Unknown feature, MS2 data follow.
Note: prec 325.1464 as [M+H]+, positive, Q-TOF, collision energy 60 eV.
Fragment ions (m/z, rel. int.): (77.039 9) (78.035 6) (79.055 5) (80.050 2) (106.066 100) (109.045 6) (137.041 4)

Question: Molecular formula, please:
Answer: C18H17FN4O
Question: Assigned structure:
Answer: Cc1ccc(C(=O)Nc2ccn(CCc3ccncc3)n2)cc1F
